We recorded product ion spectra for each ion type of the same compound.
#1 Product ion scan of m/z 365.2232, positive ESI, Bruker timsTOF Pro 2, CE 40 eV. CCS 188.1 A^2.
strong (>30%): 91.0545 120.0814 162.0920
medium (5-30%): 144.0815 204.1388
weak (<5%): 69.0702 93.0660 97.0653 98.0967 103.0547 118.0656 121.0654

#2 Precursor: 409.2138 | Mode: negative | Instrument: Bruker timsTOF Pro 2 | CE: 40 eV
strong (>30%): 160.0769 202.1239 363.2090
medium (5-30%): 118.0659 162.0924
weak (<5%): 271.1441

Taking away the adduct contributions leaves 364.2159 from 365.2232 as [M+H]+; 364.2156 from 409.2138 as [M+HCOO]-.
Formula: C23H28N2O2
Fragments: from the [M+H]+ precursor, 204.1388 C13H18NO+; 162.0920 C10H12NO+; 144.0815 C10H10N+; 120.0814 C8H10N+; 91.0545 C7H7+
Smiles: CC(=O)Nc1cccc(C(C)N(Cc2ccccc2)C(=O)C2CCCC2)c1
